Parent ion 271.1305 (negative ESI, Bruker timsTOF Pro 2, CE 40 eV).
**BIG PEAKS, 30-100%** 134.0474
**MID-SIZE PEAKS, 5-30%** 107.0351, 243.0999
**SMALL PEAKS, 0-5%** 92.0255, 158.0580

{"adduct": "[M-H]-", "neutral_mass": "272.1386", "precursor_ion": "C13H15N6O-", "formula": "C13H16N6O", "rdbe": "9", "groups": "lactam", "smiles": "C1CC(Nc2nccn3cnnc23)C2(CCC2)NC1=O"}
